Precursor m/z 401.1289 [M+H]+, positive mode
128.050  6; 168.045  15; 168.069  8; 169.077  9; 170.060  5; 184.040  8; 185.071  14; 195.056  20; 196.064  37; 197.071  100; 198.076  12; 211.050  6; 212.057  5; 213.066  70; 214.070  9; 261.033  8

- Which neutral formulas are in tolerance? C18H18FN6O2P (+0.8 ppm), C18H25ClN2O4S (-1.8 ppm), C19H20N4O4S (+2.7 ppm), C15H24F3N2O3PS (+4.7 ppm); 181 CHNOPSFCl formulas within 10 ppm
- Formula: C19H20N4O4S
- Assign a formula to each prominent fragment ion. 261.033 C12H9N2O3S+; 197.071 C12H9N2O+; 195.056 C12H7N2O+; 169.077 C11H9N2+
- Identify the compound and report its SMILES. CC(C)C1C(=O)NCCN1S(=O)(=O)c1cnc2onc(-c3ccccc3)c2c1
- MS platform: Bruker timsTOF Pro 2
- Energy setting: 40 eV
- CCS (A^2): 190.5
